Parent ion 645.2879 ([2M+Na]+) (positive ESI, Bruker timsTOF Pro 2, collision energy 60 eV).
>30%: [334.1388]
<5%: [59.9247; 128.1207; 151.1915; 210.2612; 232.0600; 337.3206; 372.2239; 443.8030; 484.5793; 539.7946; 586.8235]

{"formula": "C15H17N7O", "smiles": "CC(C)NC(=O)CNc1ccc2nnc(-c3ccccn3)n2n1"}
